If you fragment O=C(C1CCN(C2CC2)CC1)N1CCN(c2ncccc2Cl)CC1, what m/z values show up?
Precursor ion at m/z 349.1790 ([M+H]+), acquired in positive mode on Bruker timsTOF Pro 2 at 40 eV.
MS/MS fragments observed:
<pre>
  [152.1074,100.0]
  [124.1125,30.5]
  [134.0969,8.4]
  [155.0374,8.1]
  [181.0532,6.8]
  [349.1800,6.8]
  [198.0799,5.2]
  [96.0812,3.6]
  [292.1213,3.6]
  [122.0973,3.3]
  [182.0493,2.5]
  [119.0738,2.1]
</pre>
